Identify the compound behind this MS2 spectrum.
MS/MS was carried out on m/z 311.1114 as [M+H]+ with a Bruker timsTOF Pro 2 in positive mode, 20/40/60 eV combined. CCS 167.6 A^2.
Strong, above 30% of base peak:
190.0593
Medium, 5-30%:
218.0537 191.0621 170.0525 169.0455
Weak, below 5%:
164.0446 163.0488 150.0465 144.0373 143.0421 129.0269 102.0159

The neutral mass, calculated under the [M+H]+ assumption, is 311.1114 - 1.0073 = 310.1041 Da.
Of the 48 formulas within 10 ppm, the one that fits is C14H13F3N4O (-0.1 ppm, RDBE 9).
Annotated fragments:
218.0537 C8H7F3N3O+, loss of C6H7N
190.0593 C7H7F3N3+, loss of C7H7NO
170.0525 C7H6F2N3+, loss of C7H8FNO
164.0446 C5H5F3N3+, loss of C9H9NO
144.0373 C5H4F2N3+, loss of C9H10FNO
Fragment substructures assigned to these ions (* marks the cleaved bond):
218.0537 *C(=O)C(C)Nc1nccc(C(F)(F)F)n1
190.0593 *C(C)Nc1nccc(C(F)(F)F)n1
164.0446 *Nc1nccc(C(F)(F)F)n1
Hence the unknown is N(C(=O)C(C)Nc1nccc(C(F)(F)F)n1)c1ccccc1, corresponding to C14H13F3N4O.
